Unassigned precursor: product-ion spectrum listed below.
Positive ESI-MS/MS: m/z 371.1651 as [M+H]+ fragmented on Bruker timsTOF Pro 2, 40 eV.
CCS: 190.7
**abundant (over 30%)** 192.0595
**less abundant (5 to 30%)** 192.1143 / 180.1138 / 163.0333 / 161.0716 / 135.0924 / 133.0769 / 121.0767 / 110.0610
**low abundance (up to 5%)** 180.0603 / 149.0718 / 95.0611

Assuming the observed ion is [M+H]+, M is 371.1651 - 1.0073 = 370.1578 Da.
There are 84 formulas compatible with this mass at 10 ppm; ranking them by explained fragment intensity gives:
C12H21F3N6O4 +0.5 ppm, 100%
C18H22N6OS +0.7 ppm, 100%
C15H20F2N6O3 +3.6 ppm, 100%
Although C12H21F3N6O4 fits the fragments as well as C18H22N6OS does, the formula is C18H22N6OS (+0.7 ppm, RDBE 11).
Diagnostic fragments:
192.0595 C9H10N3S+, loss of C9H13N3O
180.1138 C9H14N3O+, loss of C9H9N3S
161.0716 C9H9N2O+, loss of C9H14N4S
135.0924 C8H11N2+, loss of C10H12N4OS
121.0767 C7H9N2+, loss of C11H14N4OS
Verdict: CCc1cc2c(NCC3CC(=O)N(C)C3c3cnn(C)c3)ncnc2s1 (formula C18H22N6OS).
Stereochemical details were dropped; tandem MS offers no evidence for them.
